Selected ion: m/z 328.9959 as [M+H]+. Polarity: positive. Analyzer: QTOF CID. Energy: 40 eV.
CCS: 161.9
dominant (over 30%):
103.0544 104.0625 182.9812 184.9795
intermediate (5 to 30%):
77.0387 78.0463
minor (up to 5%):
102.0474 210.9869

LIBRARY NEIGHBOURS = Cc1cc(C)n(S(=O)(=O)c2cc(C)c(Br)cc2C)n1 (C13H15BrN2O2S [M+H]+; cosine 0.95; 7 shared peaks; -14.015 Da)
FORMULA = C12H13BrN2O2S
PRECURSOR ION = C12H14BrN2O2S+
FRAGMENTS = 182.9812 C8H8Br+, 104.0625 C8H8+, 103.0544 C8H7+, 77.0387 C6H5+
DIAGNOSTIC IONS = 77.0387 = phenyl
SMILES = Cc1ccn(S(=O)(=O)c2cc(C)c(Br)cc2C)n1
